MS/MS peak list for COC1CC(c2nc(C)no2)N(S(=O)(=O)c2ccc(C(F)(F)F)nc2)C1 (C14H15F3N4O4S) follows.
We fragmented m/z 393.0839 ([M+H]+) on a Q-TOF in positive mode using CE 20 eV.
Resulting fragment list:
large:
309.052
medium:
277.026, 311.050, 393.084
CCS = 180.5
